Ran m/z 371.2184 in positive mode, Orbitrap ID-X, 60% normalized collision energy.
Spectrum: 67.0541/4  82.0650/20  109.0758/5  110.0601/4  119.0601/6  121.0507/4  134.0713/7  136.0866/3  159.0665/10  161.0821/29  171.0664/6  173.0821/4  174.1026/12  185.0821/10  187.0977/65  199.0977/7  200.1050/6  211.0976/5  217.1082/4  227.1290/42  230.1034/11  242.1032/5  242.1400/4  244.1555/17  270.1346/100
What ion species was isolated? [M+H]+. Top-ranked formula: C19H26N6O2. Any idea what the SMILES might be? C1CN(C(=O)NC2CCOCC2)CCC1c1nnc2ccc(C3CC3)nn12.
